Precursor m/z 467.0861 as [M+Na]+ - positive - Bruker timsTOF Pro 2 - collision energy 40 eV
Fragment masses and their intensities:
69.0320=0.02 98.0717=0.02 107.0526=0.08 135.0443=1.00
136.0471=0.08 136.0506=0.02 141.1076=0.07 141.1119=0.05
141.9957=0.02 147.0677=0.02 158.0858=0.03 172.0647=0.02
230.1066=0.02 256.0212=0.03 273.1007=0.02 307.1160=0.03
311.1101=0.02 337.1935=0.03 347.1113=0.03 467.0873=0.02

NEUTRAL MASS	444.0967
PRECURSOR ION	C19H19F3N2NaO5S+
FRAGMENTS	256.0212 C9H9F2NNaO2S+, 135.0443 C8H7O2+
DIAGNOSTIC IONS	135.0443 = methylenedioxybenzyl or methoxybenzoyl
FORMULA	C19H19F3N2O5S
RDBE	10
GROUPS	amide; methoxy; sulfonamide; benzene ring; piperazine; trifluoromethyl
SMILES	COc1cccc(C(=O)N2CCN(S(=O)(=O)c3ccc(OC(F)(F)F)cc3)CC2)c1
